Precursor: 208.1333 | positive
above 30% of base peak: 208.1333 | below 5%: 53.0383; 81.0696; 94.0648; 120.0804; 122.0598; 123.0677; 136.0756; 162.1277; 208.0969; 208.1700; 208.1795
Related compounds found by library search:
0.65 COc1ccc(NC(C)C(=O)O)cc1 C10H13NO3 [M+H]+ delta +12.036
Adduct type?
[M+H]+
Candidate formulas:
C12H17NO2 (+0.5 ppm), C5H17N7S (-2.9 ppm), C7H18ClN5 (+4.6 ppm)
Formula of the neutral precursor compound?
C12H17NO2
Classification:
Organoheterocyclic compounds > Pyridines and derivatives > Hydropyridines
Annotation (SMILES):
Cc1cc(C2CCCCC2)n(O)c(=O)c1
Name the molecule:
Ciclopirox
Instrument:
Orbitrap ID-X
Energy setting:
20% (normalized)
